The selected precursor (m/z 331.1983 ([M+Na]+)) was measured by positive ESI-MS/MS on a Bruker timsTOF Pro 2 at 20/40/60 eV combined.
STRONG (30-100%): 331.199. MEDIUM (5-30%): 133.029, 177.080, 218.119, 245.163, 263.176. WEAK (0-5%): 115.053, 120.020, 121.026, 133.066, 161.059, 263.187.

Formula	C17H28N2O3
Fragments	263.176 C15H23N2O2+; 245.163 C13H22N2NaO+; 218.119 C13H16NO2+; 177.080 C10H11NO2+; 133.066 C9H9O+; 120.020 C7H4O2+
Smiles	N1(C(=O)CC2CCCC2)CCCN(C2CC(C)OC2=O)CC1
